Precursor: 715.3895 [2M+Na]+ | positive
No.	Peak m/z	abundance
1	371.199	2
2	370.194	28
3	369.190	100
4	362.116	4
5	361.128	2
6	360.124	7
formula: C18H26N4O3
instrument: Bruker timsTOF Pro 2
collision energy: 40 eV
ccs: 261.6
